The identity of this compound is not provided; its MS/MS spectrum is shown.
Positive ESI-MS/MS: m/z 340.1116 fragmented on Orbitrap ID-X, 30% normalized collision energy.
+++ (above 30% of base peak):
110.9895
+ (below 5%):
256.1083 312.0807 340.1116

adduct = [M+H]+
formula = C18H17N3O2S
groups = amide; benzene ring; pyrrolidine; thiophene
smiles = Cc1noc(C2CN(C(=O)c3cccs3)CC2c2ccccc2)n1
